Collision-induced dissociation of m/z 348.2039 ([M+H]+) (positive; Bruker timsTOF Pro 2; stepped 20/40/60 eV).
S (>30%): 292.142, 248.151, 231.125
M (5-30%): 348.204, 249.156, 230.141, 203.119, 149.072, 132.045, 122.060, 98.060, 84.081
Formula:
C17H25N5O3
Neutral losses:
C4H8 (butene) to 292.142; C5H8O2 (a Boc group, as isobutene + CO2) to 248.151
Candidate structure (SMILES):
CC(C)(CNC(=O)OC(C)(C)C)NC(=O)Cn1nnc2ccccc21
